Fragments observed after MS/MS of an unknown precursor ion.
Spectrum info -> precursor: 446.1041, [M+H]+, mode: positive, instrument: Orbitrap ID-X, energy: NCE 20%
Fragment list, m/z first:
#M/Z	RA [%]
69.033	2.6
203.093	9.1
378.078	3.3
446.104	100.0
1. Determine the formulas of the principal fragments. 378.078 C16H17ClN5O2S+, 203.093 C10H11N4O+
2. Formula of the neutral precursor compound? C20H20ClN5O3S
3. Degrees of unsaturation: 13
4. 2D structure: O=S(=O)(c1cccc(Cl)c1)N1CCN(c2ccc(-c3noc(C4CC4)n3)cn2)CC1
